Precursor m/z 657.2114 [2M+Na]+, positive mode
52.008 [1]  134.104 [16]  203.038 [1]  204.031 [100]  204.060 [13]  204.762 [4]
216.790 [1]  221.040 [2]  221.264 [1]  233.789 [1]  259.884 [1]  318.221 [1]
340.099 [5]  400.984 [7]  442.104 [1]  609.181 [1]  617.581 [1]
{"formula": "C14H20FNO4S", "precursor_ion": "C28H40F2N2NaO8S2+", "groups": "ester, methoxy, sulfonamide, benzene ring, aryl fluoride", "smiles": "COC(=O)C(C)CS(=O)(=O)NC(C)(C)c1cccc(F)c1", "instrument": "Bruker timsTOF Pro 2", "collision_energy": "60 eV", "ccs": "238.9"}
